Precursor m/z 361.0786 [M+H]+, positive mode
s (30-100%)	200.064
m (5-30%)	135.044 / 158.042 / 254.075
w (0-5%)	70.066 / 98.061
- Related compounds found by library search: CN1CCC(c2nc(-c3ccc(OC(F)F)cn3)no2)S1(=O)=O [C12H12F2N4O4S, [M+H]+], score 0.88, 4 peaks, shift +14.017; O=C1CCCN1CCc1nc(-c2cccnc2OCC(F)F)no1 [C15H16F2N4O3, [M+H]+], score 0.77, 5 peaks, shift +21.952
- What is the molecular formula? C13H14F2N4O4S
- Annotate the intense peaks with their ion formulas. 254.075 C11H10F2N3O2+; 200.064 C8H8F2N3O+
- Assigned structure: CN1CCC(c2nc(-c3ccc(OCC(F)F)cn3)no2)S1(=O)=O
- Instrument: Bruker timsTOF Pro 2
- CE: 40 eV
- CCS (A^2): 183.5
